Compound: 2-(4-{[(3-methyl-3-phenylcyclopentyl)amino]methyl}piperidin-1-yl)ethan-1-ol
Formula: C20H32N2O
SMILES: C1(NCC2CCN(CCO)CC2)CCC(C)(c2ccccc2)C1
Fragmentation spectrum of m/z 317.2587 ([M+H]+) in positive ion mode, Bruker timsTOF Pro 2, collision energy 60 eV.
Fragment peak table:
above 30% of base peak: [142.124]
5-30%: [82.066,91.055,98.097]
below 5%: [88.077,100.076,114.092,117.071,124.113]
CCS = 180.6
